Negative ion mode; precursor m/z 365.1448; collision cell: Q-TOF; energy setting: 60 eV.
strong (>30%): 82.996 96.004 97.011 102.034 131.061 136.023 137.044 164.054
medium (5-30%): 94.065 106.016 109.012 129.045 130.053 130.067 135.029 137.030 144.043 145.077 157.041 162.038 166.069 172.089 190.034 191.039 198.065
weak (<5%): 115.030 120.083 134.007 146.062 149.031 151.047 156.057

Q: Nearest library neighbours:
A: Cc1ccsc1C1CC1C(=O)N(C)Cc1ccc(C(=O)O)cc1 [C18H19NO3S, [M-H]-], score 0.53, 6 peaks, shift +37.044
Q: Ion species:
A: [M-H]-
Q: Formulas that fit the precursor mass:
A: C20H28ClO2P (+1.5 ppm), C20H22N4OS (+1.8 ppm), C12H18F4N8O (-5.2 ppm); 81 CHNOPSFCl formulas within 10 ppm
Q: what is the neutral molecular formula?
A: C20H22N4OS
Q: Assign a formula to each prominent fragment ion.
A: 137.044 C8H9S-; 97.011 C5H5S-; 96.004 C5H4S-
Q: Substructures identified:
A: urea; benzene ring; thiophene; pyrazole
Q: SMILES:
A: CCC1c2ccsc2CCN1C(=O)Nc1cn(-c2ccccc2)nc1C
